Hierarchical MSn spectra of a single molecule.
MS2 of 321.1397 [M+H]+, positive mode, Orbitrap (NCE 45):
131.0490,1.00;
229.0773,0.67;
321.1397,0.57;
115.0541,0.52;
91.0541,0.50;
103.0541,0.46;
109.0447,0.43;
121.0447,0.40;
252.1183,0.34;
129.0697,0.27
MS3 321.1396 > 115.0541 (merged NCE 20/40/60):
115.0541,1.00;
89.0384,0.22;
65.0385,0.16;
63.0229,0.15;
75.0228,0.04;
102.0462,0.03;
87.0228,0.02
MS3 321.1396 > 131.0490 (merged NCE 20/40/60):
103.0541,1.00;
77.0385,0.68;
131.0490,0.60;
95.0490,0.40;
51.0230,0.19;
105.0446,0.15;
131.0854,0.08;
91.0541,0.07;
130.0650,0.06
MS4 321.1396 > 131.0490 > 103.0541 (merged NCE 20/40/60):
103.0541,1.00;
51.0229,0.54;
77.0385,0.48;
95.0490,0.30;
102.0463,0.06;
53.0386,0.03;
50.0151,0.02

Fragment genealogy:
C20H18FN2O+ -(C11H11FN2O)-> C9H7+
formula	C20H17FN2O
smiles	c1(C2=Nc3c(C)noc3CC(c3ccccc3)C2)ccc(F)cc1
